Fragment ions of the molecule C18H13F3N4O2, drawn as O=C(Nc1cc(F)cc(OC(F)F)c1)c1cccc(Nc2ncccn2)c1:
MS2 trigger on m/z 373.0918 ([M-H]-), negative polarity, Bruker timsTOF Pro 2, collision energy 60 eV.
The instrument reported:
STRONG (>30%) at m/z 88.019 [C6H2N-] 94.041 [C4H4N3-] 134.005 [C7HFNO-] 152.015 [C7H3FNO2-].
MEDIUM (5-30%) at m/z 87.012 108.027 113.999 117.047 154.011 [C7H2F2NO-] 161.999 [C8HFNO2-] 170.071 [C10H8N3-] 182.006 [C8H2F2NO2-] 217.042 228.070 [C13H9FN2O-] 285.080.
WEAK (<5%) at m/z 151.006 156.025 169.062 254.073 305.085 [C17H10FN4O-].
